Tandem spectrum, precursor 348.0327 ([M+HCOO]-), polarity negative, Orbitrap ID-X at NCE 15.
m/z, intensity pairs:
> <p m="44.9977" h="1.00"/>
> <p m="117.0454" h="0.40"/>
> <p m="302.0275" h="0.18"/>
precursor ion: C14H11ClN5O2S-
fragments: 302.0275 C13H9ClN5S-
formula: C13H10ClN5S
rdbe: 11
smiles: Clc1cc(N)ccc1Sc1nnnn1-c1ccccc1
